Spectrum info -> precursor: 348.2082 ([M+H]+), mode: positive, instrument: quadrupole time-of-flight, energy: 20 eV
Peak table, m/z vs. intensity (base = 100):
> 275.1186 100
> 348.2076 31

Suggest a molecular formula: C22H25N3O. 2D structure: Cc1ccc(NCc2cnc3ccccc3c2)cc1C(=O)N(C)C(C)C.
